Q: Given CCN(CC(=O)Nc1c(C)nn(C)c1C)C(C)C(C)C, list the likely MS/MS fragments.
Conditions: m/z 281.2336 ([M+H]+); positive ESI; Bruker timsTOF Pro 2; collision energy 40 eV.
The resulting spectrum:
TALL [over 30%]: 109.077,126.103
MEDIUM [5 to 30%]: 95.061,128.144,138.103,154.098
SHORT [up to 5%]: 82.065,111.080
CCS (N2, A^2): 168.5
